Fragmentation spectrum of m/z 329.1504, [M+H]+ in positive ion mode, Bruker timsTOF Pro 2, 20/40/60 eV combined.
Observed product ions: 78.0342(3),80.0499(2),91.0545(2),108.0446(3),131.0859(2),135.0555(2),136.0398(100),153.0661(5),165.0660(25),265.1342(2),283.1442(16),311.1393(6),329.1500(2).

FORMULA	C18H20N2O4
SMILES	c1ccn(C)c(=O)c1C(=O)NCC(CC)(C(=O)O)c1ccccc1
